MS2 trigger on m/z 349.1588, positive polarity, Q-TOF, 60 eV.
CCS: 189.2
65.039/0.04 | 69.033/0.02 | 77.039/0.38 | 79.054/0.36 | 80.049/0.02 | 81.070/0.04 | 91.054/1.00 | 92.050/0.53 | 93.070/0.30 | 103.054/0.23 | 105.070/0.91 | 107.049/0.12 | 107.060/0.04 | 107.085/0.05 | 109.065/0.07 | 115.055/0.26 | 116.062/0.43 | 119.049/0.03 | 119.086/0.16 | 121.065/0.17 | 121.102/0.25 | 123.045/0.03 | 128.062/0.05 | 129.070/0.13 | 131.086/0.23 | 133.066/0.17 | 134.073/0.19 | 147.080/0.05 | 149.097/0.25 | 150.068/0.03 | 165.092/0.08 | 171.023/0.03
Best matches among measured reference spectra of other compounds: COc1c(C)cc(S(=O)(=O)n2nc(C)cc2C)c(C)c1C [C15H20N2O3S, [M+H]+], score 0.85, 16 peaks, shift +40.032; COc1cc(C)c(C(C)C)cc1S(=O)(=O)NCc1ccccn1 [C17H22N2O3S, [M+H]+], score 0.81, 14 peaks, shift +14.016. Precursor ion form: [M+H]+. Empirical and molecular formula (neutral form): C18H24N2O3S. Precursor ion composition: C18H25N2O3S+. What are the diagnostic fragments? 91.054 = benzyl/tropylium, 77.039 = phenyl. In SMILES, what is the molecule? CCOc1cc(C)c(S(=O)(=O)NCc2ccccn2)cc1C(C)C.
